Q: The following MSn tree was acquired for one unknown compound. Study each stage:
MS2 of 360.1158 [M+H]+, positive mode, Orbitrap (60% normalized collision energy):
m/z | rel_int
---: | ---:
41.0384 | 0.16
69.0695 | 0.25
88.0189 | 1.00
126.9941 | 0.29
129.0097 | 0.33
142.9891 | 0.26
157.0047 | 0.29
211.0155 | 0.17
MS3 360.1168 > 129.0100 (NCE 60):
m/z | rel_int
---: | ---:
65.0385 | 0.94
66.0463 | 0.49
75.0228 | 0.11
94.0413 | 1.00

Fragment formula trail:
C17H21ClF2NO3+ -(C11H15F2NO2)-> C6H6ClO+
Which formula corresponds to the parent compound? C17H20ClF2NO3
Top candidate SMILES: O=C(c1cc(Cl)c2c(c1)OCCCO2)N(CC(F)F)CC1CCC1
What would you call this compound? 9-chloro-N-(cyclobutylmethyl)-N-(2,2-difluoroethyl)-3,4-dihydro-2H-1,5-benzodioxepine-7-carboxamide
